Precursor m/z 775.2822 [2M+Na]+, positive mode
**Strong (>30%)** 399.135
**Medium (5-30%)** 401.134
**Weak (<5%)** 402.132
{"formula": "C19H24N2O4S", "instrument": "Bruker timsTOF Pro 2", "collision_energy": "60 eV", "ccs": "271.1"}
